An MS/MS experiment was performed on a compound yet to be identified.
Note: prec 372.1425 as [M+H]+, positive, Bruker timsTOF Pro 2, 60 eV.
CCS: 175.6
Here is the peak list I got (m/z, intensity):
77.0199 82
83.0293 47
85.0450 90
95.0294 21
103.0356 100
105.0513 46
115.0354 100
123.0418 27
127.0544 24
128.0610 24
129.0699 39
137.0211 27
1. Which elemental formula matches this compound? C18H20F3NO4
2. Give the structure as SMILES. O=C(O)C1CN(C(=O)C2(C(F)(F)F)CCOCC2)CC1c1ccccc1
